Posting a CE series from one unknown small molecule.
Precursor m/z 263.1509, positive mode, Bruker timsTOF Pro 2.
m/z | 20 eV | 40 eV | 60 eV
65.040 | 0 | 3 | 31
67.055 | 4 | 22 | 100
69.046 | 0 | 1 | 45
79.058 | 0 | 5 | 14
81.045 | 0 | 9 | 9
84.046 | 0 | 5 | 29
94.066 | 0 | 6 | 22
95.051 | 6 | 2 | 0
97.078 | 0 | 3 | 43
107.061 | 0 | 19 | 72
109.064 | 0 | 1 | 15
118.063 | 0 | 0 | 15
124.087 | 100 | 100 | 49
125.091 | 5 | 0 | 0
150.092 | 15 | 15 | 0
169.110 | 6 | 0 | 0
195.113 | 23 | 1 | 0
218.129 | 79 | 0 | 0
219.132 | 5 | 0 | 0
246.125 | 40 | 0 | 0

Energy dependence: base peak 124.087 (C6H10N3+) at low CE -> 67.055 (C5H7+) at high CE.
adduct: [M+H]+
fragments: 246.125 C13H16N3O2+, 218.129 C12H16N3O+, 195.113 C10H15N2O2+, 150.092 C9H12NO+, 124.087 C6H10N3+, 107.061 C6H7N2+, 97.078 C5H9N2+, 94.066 C6H8N+
formula: C13H18N4O2
smiles: CC(Cn1cccn1)(NC(=O)C1CC=CC1)C(N)=O
